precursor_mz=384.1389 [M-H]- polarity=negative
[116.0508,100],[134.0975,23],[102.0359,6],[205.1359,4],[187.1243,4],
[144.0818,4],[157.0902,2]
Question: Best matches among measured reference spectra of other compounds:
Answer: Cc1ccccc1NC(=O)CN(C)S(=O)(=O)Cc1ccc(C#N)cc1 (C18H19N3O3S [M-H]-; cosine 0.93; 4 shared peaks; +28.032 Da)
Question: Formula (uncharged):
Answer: C20H23N3O3S
Question: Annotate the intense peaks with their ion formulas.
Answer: 205.1359 C12H17N2O-, 187.1243 C12H15N2-, 144.0818 C10H10N-, 134.0975 C9H12N-, 116.0508 C8H6N-, 102.0359 C7H4N-
Question: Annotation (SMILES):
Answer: O=C(CN(C)S(=O)(=O)Cc1ccc(C#N)cc1)Nc1c(C)cc(C)cc1C
Question: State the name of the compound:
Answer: 2-[N-methyl(4-cyanophenyl)methanesulfonamido]-N-(2,4,6-trimethylphenyl)acetamide
Question: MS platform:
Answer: Bruker timsTOF Pro 2
Question: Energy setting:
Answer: 60 eV
Question: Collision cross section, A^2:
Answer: 192.5
